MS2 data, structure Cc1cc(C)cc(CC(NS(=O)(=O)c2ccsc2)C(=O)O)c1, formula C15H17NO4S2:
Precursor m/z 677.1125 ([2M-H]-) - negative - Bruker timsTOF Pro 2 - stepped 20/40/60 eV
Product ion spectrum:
HIGH	338.0541 [C15H16NO4S2-]
MID	146.9579 [C4H3O2S2-] / 161.9692 [C4H4NO2S2-]
LOW	82.9967 [C4H3S-]
